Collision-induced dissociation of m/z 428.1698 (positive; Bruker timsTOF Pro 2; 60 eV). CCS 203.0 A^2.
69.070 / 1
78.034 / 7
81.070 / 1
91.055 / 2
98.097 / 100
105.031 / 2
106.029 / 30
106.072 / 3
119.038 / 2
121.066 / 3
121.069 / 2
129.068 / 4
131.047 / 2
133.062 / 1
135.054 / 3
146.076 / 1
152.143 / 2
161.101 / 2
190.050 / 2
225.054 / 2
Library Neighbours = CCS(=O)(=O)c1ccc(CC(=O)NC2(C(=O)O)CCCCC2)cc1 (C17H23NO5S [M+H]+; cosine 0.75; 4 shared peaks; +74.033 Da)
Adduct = [M+Na]+
Formula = C22H23N5O3
Smiles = O=C(NCC(=O)N1CCCCCC1c1noc(-c2ccccc2)n1)c1cccnc1
